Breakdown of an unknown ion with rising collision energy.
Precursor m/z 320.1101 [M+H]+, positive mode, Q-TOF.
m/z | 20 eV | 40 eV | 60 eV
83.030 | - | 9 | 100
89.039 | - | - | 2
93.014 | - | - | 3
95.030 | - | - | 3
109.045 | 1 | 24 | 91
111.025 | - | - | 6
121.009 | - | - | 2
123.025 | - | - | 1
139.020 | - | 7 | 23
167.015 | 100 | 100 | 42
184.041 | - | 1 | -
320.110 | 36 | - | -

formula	C17H15F2NO3
smiles	O=C(O)c1ccc(C(=O)NCCCc2cccc(F)c2)c(F)c1
